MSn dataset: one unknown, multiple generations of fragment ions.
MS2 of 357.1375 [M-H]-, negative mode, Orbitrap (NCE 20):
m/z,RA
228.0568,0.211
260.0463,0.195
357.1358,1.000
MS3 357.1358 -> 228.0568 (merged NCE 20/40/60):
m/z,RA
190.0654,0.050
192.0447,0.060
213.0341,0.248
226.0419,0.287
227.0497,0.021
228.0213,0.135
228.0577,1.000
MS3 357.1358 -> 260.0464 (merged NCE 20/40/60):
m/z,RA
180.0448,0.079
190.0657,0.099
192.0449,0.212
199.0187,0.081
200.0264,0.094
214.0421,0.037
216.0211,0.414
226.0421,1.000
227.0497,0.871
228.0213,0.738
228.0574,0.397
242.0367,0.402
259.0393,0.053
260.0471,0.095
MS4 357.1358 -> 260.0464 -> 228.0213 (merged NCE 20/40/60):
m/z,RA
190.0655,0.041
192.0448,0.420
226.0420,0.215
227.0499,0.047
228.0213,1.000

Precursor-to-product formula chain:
C20H22ClN2O2- -(C6H11NO2)-> C14H11ClN-
1. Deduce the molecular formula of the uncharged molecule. C20H23ClN2O2
2. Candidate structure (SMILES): OCC(NC(=O)C(C)c1ccc2c(c1)[nH]c1ccc(Cl)cc12)C(C)C
